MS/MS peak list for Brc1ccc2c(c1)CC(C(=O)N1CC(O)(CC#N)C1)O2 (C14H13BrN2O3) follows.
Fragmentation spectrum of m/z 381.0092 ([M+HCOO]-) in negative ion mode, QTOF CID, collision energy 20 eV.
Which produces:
78.919 = 2 (Br-) | 111.057 = 8 (C5H7N2O-) | 150.043 = 3 (C7H6N2O2-) | 151.052 = 10 (C7H7N2O2-) | 265.982 = 18 (C11H9BrNO2-) | 293.977 = 100 (C12H9BrNO3-) | 303.963 = 5 (C13H7BrNO3-) | 307.993 = 23 (C13H11BrNO3-) | 335.004 = 39 (C14H12BrN2O3-)
CCS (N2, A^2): 180.2
